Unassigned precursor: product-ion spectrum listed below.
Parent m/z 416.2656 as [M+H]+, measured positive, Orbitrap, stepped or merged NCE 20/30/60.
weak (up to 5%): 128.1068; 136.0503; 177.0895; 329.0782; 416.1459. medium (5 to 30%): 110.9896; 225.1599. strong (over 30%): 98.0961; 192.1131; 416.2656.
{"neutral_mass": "415.2583", "precursor_ion": "C22H34N5O3+", "fragments": "225.1599 C12H21N2O2+, 192.1131 C10H14N3O+, 177.0895 C9H11N3O+, 136.0503 C6H6N3O+, 98.0961 C6H12N+", "formula": "C22H33N5O3", "rdbe": "9", "groups": "urea, piperidine, imidazole", "smiles": "CC(C)(C)c1cn2nc(OCC3CCN(C(=O)NC4CCOCC4)CC3)ccc2n1"}
